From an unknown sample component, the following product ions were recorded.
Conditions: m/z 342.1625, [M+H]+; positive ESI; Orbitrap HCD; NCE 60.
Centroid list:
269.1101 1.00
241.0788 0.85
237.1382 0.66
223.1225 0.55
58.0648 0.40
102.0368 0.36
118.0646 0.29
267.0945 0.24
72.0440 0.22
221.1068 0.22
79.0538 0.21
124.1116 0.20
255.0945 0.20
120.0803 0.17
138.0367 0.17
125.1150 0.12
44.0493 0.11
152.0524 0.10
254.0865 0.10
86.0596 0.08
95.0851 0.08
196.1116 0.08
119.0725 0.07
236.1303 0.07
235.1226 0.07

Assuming [M+H]+, subtracting the adduct gives 342.1625 - 1.0073 = 341.1552 Da for the neutral.
With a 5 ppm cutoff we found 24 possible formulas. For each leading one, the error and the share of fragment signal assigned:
C11H27N5O3S2 -0.9 ppm, 82%
C9H21F2N9OS -1.6 ppm, 94%
C12H20FN9S +1.7 ppm, 93%
C11H19N9O4 -2.3 ppm, 65%
C19H23N3OS -2.8 ppm, 98%
Formula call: C19H23N3OS | -2.8 ppm | RDBE 10
With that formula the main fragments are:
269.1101 C16H17N2S+, loss of C3H7NO
267.0945 C16H15N2S+, loss of C3H9NO
241.0788 C14H13N2S+, loss of C5H11NO
223.1225 C15H15N2+, loss of C4H9NOS
221.1068 C15H13N2+, loss of C4H11NOS
118.0646 C8H8N+, loss of C11H16N2OS
102.0368 C4H8NS+, loss of C15H16N2O
72.0440 C3H6NO+, loss of C16H18N2S
58.0648 C3H8N+, loss of C16H16N2OS
These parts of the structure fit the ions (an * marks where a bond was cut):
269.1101 *CSc1nc(-c2cccc(C)c2)nc2c1CCCC2
267.0945 *CSc1nc(-c2cccc(C)c2)nc2c1CCCC2
241.0788 *Sc1nc(-c2cccc(*)c2)nc2c1CCCC2
223.1225 *c1nc(-c2cccc(C)c2)nc2c1CCCC2
Note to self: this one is Cc1cccc(-c2nc3c(c(SCC(=O)N(C)C)n2)CCCC3)c1, C19H23N3OS.
